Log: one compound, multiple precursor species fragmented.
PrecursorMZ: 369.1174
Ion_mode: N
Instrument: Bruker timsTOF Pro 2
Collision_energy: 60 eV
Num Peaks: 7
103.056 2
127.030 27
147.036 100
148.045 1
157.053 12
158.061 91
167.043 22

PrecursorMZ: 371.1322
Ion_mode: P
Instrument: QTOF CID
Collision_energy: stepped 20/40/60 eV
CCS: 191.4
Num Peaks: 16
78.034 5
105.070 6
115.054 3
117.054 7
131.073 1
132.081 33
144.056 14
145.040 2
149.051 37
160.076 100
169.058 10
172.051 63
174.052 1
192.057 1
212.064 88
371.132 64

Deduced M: 370.1247 from 369.1174 as [M-H]-; 370.1249 from 371.1322 as [M+H]+.
{"formula": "C19H16F2N4O2", "fragments": "from the [M-H]- precursor, 167.043 C8H5F2N2-; 158.061 C10H8NO-; 147.036 C8H4FN2-; 127.030 C8H3N2-", "smiles": "c12ccccn1c(C(=O)NC(C)c1ccc3c(c1)CC(=O)N3)c(C(F)F)n2"}
